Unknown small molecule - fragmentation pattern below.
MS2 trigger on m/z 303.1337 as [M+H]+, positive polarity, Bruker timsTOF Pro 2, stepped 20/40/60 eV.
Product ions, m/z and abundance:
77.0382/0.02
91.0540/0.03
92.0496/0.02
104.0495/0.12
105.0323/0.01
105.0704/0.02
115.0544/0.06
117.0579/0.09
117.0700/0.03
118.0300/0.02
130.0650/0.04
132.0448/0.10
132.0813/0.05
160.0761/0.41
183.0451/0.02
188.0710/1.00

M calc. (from [M+H]+): 303.1337 - 1.0073 = 302.1264 Da
Taking C16H18N2O4 from the 40 candidates at 10 ppm (-0.8 ppm error, RDBE 9).
Top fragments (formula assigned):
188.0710 C11H10NO2+, loss of C5H9NO2
160.0761 C10H10NO+, loss of C6H9NO3
132.0813 C9H10N+, loss of C7H9NO4
132.0448 C8H6NO+, loss of C8H13NO3
117.0579 C8H7N+, loss of C8H12NO4
115.0544 C9H7+, loss of C7H12N2O4
104.0495 C7H6N+, loss of C9H13NO4
The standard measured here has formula C16H18N2O4 and structure C1(NC(=O)COC(=O)c2cccc(N3CCCC3=O)c2)CC1.
Isomeric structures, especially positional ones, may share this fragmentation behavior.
